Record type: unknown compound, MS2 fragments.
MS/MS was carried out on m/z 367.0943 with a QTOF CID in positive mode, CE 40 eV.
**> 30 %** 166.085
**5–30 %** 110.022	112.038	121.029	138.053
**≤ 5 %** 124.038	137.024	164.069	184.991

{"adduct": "[M+H]+", "formula": "C14H17F3N2O4S", "smiles": "O=S(=O)(NC1CCN(CC(F)(F)F)CC1)c1ccc2c(c1)OCO2"}
